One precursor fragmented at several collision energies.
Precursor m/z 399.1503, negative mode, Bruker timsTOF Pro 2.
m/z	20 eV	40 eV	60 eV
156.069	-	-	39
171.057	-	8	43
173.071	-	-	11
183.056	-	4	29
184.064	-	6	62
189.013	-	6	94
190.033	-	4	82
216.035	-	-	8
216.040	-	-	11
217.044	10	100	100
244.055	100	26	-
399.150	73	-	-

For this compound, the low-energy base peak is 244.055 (C12H10N3OS-) and the high-energy base peak is 217.044 (C11H9N2OS-).
{"adduct": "[M-H]-", "fragments": "244.055 C12H10N3OS-; 217.044 C11H9N2OS-", "formula": "C20H24N4O3S", "smiles": "CC(CC1CCOC1)NC(=O)Nc1nc(-c2ccc3c(c2)CCC(=O)N3)cs1"}
